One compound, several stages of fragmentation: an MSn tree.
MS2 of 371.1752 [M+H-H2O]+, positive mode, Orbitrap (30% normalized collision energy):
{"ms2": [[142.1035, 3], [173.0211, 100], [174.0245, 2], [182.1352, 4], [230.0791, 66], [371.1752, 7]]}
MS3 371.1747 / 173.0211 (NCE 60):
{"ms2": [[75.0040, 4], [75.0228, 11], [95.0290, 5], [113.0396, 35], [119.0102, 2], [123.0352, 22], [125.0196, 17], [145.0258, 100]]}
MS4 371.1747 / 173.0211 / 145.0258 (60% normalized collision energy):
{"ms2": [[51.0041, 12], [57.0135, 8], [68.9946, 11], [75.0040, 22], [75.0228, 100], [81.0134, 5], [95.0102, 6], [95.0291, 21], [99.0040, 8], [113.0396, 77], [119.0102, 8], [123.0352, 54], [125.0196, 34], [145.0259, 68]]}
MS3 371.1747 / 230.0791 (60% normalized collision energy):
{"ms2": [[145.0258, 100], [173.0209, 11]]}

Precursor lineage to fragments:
C17H23BF3N2O3+, minus C9H19BN2O2 gives C8H4F3O+, minus CO gives C7H4F3+
Question: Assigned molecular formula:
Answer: C17H24BF3N2O4
Question: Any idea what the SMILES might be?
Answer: CC(C)CC(NC(=O)C(C)(C)NC(=O)c1ccccc1C(F)(F)F)B(O)O
